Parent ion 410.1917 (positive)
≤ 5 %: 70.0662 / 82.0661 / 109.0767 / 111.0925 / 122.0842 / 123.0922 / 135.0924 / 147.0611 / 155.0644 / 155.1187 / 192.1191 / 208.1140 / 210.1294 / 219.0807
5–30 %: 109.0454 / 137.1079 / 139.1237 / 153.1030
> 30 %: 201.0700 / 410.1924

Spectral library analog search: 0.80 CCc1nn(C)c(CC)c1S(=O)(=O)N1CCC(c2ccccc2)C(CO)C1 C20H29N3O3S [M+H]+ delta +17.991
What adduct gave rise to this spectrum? [M+H]+
Anyone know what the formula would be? C20H28FN3O3S
Molecular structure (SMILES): CCc1nn(C)c(CC)c1S(=O)(=O)N1CCC(CO)(Cc2ccc(F)cc2)C1
Which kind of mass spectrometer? Bruker timsTOF Pro 2
CE: stepped 20/40/60 eV
Collision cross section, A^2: 187.3
